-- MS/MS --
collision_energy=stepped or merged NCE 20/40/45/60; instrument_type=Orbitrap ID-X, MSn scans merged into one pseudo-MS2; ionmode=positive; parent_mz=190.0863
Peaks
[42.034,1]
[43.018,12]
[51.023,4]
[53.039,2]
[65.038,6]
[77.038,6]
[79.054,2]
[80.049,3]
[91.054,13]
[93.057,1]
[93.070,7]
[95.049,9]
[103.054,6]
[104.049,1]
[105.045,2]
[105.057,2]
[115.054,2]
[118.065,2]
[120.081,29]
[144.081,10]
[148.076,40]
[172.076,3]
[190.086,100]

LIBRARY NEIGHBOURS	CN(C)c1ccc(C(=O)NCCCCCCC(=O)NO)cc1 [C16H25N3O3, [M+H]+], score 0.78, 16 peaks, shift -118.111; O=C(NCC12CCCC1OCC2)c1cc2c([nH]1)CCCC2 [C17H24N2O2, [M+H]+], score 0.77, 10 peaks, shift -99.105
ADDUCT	[M+H-H2O]+
FORMULA	C11H13NO3
PRECURSOR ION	C11H12NO2+
DIAGNOSTIC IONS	77.038 = phenyl
GROUPS	carboxylic acid, amide, benzene ring
SMILES	CC(=O)Nc1c(C)cc(C)cc1C(=O)O
